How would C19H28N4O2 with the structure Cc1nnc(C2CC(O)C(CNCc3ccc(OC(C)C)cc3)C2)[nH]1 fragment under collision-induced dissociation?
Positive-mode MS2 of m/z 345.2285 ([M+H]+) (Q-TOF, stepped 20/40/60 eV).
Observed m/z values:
(107.0497 1.000) (C7H7O+), (149.0966 0.268) (C10H13O+), (77.0392 0.061) (C6H5+), (345.2294 0.027) (C19H29N4O2+)
CCS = 199.4
